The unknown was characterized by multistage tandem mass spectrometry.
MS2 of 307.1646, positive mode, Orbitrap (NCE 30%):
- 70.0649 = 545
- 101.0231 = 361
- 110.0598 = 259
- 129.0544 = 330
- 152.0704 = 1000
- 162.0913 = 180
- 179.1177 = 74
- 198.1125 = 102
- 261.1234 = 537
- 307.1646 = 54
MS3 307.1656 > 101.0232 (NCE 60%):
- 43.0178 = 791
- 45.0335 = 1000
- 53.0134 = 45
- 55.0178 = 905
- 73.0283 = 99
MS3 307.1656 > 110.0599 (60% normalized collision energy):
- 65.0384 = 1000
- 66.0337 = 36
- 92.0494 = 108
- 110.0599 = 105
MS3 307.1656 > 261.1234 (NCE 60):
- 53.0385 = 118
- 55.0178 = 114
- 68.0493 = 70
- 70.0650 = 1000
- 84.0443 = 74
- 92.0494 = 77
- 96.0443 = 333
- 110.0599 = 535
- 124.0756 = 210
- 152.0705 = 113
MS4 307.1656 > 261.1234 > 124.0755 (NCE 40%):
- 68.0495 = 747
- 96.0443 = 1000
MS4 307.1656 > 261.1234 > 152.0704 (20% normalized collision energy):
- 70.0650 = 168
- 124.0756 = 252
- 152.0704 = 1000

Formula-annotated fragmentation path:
C16H23N2O4+ -(C12H18N2O)-> C4H5O3+
C16H23N2O4+ -(C10H15NO3)-> C6H8NO+
C16H23N2O4+ -(C2H6O)-> C14H17N2O3+ -(C7H7NO2)-> C7H10NO+
C16H23N2O4+ -(C2H6O)-> C14H17N2O3+ -(C6H7NO)-> C8H10NO2+
{"adduct": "[M+H]+", "formula": "C16H22N2O4", "smiles": "C1C(Oc2ccc(C)cn2)CCN1C(=O)CCC(=O)OCC"}
